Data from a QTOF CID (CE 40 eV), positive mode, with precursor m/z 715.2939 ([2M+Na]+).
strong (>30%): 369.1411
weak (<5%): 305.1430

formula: C16H24F2N2O2S
rdbe: 5
